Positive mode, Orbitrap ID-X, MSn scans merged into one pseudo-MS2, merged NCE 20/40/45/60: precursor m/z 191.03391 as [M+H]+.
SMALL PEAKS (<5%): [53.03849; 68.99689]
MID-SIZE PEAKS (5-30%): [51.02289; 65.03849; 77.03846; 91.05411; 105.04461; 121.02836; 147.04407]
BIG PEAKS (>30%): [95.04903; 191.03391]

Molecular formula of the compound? C10H6O4
Proposed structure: O=C(O)c1cc(=O)c2ccccc2o1
Title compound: chromocarb
